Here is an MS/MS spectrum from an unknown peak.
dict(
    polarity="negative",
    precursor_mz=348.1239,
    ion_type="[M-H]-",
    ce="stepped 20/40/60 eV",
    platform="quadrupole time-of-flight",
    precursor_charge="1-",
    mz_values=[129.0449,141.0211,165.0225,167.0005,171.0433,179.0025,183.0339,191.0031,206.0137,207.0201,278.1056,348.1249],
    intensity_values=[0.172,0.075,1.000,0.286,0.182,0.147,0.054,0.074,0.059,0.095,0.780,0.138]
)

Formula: C16H20ClN5O2
Name: N-(5-chloro-2-acetamidophenyl)-1-(3-methylbutyl)-1H-1,2,3-triazole-4-carboxamide
Smiles: c1cc(NC(C)=O)c(NC(=O)c2cn(CCC(C)C)nn2)cc1Cl
